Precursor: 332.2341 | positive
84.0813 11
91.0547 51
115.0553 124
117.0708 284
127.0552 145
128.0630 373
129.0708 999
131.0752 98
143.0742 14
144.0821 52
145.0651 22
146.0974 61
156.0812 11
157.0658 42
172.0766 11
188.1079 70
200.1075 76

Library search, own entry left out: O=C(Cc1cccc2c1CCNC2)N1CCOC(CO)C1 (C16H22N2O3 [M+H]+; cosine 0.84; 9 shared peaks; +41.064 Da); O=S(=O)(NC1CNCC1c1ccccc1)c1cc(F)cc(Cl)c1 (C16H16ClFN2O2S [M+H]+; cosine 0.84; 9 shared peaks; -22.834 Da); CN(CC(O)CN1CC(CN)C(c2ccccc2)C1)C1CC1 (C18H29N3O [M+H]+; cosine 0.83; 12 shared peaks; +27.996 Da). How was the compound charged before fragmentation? [M+H]+. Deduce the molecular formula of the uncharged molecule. C19H29N3O2. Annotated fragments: 129.0708 C10H9+; 128.0630 C10H8+; 117.0708 C9H9+. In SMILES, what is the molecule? CC1CN(CCNC(=O)Cc2cccc3c2CCNC3)C(C)CO1. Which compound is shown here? N-[2-(2,5-dimethylmorpholin-4-yl)ethyl]-2-(1,2,3,4-tetrahydroisoquinolin-5-yl)acetamide. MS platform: Bruker timsTOF Pro 2. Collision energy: 60 eV. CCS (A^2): 181.7.
